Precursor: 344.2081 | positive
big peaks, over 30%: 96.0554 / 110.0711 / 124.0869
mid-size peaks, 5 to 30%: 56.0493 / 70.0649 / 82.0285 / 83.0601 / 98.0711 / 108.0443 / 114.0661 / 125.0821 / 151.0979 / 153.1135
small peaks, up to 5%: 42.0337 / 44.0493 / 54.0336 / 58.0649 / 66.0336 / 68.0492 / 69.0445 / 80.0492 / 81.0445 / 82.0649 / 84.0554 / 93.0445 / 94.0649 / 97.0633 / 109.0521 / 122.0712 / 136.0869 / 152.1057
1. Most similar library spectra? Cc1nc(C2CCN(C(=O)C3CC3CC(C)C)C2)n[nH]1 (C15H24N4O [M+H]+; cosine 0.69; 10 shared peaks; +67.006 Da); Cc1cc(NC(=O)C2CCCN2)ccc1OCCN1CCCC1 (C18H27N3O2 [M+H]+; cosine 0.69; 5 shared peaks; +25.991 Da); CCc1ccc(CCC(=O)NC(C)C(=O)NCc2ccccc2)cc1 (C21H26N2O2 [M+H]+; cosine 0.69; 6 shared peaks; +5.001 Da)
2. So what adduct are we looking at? [M+H]+
3. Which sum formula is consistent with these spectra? C18H25N5O2
4. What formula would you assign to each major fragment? 153.1135 C7H13N4+; 124.0869 C6H10N3+; 110.0711 C5H8N3+; 98.0711 C4H8N3+; 96.0554 C4H6N3+
5. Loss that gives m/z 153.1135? C11H13NO2
6. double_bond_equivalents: 9
7. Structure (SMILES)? CCC(C)Oc1ccc(NC(=O)N2CCCn3nc(N)cc3C2)cc1
8. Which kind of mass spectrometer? Orbitrap ID-X
9. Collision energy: NCE 60
